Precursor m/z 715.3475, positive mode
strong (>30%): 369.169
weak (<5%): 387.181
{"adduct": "[2M+Na]+", "formula": "C21H22N4O", "fragments": "369.169 C21H22N4NaO+", "rdbe": "13", "instrument": "Bruker timsTOF Pro 2", "collision_energy": "40 eV", "ccs": "278.4"}
